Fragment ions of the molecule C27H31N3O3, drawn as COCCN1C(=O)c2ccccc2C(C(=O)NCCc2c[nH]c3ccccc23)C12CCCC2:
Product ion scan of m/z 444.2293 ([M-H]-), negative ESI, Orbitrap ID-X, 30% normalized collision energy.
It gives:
Peak m/z: 41.998; 61.988; 160.039; 183.080; 185.071; 196.111; 226.122; 258.148; 303.112
I: 25; 21; 14; 8; 12; 2; 5; 100; 35
